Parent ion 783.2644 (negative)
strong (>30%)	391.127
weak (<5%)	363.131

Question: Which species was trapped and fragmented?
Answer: [2M-H]-
Question: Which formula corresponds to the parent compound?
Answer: C20H19F3N2O3
Question: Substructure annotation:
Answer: amide, lactam, benzene ring, trifluoromethyl
Question: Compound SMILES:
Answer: CC(C)(CNC(=O)c1ccc2c(c1)NC(=O)CO2)c1ccc(C(F)(F)F)cc1
Question: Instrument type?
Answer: Bruker timsTOF Pro 2
Question: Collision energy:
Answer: stepped 20/40/60 eV
Question: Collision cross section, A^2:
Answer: 281.6
